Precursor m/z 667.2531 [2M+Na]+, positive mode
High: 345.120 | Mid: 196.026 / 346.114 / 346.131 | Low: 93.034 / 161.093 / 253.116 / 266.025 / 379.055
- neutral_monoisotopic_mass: 322.1317
- Elemental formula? C19H18N2O3
- Assign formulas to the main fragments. 345.120 C19H18N2NaO3+
- Enter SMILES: c1cnc(C(=O)NC2CC2c2ccc(OCC)cc2)c2ccoc12
- Which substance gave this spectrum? N-[(1R,2S)-2-(4-ethoxyphenyl)cyclopropyl]furo[3,2-c]pyridine-4-carboxamide
- MS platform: Bruker timsTOF Pro 2
- Energy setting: 60 eV
- Collision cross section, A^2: 249.2
